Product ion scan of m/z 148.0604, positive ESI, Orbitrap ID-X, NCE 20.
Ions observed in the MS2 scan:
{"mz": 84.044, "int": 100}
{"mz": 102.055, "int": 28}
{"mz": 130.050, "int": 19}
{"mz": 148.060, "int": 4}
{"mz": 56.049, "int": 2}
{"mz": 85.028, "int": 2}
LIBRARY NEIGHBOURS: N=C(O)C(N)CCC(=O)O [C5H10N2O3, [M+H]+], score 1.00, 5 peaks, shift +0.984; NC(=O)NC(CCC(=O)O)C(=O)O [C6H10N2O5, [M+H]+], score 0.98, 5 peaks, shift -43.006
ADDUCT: [M+H]+
FORMULA: C5H9NO4
CLASS: Carboxylic acids and derivatives / Amino acids, peptides, and analogues
NP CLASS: Amino acids and Peptides; Small peptides
SMILES: NC(CCC(=O)O)C(=O)O
REPORTED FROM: Caenorhabditis elegans, Pisum sativum, Escherichia coli, Vicia faba and 21 more
